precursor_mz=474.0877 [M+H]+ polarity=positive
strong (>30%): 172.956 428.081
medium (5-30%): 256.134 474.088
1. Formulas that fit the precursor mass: C23H13ClFN7O2 (+0.2 ppm), C24H21Cl2NO5 (+1.6 ppm), C19H14F2N7O4P (-1.8 ppm), C17H23ClF2NO8P (-2.9 ppm); 201 CHNOPSFCl formulas within 5 ppm
2. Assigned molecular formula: C24H21Cl2NO5
3. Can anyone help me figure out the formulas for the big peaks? 428.081 C23H20Cl2NO3+; 256.134 C16H18NO2+; 172.956 C7H3Cl2O+
4. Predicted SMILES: COc1cccc(OC)c1-c1ccc(CC(NC(=O)c2c(Cl)cccc2Cl)C(=O)O)cc1
5. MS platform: Orbitrap ID-X
6. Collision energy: 15% (normalized)
